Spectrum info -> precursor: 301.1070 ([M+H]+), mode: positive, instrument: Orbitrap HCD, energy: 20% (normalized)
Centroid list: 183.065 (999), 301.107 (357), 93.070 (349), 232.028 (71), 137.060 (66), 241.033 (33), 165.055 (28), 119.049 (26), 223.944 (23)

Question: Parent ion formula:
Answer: C17H17O5+
Question: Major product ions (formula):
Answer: 183.065 C9H11O4+; 137.060 C8H9O2+; 93.070 C7H9+
Question: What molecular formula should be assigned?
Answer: C17H16O5
Question: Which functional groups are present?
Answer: ester, lactone, ketone, benzene ring
Question: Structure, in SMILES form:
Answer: O=C(COC(=O)C1C2CC3OC(=O)C1C3C2)c1ccccc1
